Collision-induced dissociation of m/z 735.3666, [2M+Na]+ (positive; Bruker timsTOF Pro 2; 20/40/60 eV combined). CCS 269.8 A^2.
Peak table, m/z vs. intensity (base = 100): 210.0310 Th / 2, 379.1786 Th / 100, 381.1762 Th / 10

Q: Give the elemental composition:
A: C16H28N4O3S
Q: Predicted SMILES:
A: Cc1nc(S(=O)(=O)NCCC(=O)NCCC2CCCCC2)cn1C
